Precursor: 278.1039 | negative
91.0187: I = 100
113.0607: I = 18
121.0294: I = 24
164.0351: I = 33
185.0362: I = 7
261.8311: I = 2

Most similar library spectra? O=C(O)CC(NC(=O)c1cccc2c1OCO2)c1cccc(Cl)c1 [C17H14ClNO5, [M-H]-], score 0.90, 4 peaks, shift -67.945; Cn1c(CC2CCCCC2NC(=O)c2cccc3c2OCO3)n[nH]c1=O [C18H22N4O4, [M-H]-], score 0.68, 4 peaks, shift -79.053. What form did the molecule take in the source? [M-H]-. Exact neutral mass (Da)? 279.1107. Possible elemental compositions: C14H17NO5 (+1.8 ppm), C12H19F2NO2S (+2.6 ppm), C7H15ClFN9 (-4.0 ppm), C9H18ClF4N3 (-4.9 ppm); 17 CHNOPSFCl formulas within 10 ppm. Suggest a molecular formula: C14H17NO5. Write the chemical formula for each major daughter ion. 164.0351 C8H6NO3-; 121.0294 C7H5O2-; 113.0607 C6H9O2-; 91.0187 C6H3O-. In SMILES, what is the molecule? CCC(C)(CC(=O)O)NC(=O)c1cccc2c1OCO2. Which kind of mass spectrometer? Bruker timsTOF Pro 2. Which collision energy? 40 eV. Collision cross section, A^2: 233.6.
